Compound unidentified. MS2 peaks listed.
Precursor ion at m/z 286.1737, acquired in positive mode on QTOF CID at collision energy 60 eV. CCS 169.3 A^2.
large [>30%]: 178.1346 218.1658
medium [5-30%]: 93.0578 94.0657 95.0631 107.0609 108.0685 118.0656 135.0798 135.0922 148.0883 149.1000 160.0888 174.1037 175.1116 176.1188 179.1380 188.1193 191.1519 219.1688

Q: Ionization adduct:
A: [M+H]+
Q: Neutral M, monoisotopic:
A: 285.1653
Q: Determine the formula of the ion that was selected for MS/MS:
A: C14H22F2N3O+
Q: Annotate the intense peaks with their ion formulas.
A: 135.0922 C8H11N2+; 118.0656 C8H8N+; 108.0685 C6H8N2+; 107.0609 C6H7N2+
Q: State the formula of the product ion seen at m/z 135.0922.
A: C8H11N2+
Q: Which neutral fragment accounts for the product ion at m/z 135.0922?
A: C6H11F2NO
Q: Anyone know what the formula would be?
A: C14H21F2N3O
Q: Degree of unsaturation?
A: 5
Q: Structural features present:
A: aniline nitrogen; pyrrolidine; pyrimidine
Q: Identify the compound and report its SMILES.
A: CCCCc1nc(C)cc(N2CCC(OC(F)F)C2)n1
